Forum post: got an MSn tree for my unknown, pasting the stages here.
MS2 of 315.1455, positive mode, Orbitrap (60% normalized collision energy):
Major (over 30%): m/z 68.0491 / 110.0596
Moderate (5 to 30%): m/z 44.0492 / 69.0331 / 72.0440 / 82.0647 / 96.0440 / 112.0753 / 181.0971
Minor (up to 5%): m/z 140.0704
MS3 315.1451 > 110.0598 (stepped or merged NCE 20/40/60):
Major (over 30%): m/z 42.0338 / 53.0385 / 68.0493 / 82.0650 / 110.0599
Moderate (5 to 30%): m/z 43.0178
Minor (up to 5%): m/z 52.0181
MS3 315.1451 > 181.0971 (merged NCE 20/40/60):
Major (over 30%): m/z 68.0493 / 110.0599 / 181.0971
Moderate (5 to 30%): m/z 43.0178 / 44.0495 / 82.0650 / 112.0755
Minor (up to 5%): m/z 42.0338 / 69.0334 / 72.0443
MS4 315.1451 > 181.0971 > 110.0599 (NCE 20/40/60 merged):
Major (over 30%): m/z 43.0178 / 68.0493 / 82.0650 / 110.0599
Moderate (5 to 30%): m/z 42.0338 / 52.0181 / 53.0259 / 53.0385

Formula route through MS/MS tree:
C16H19N4O3+ -(C10H11N3O2)-> C6H8NO+
C16H19N4O3+ -(C7H6N2O)-> C9H13N2O2+ -(C3H5NO)-> C6H8NO+
ADDUCT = [M+H]+
FORMULA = C16H18N4O3
SMILES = c1cc(-c2cnn(CCNC(=O)Cc3c(C)noc3C)c2)co1
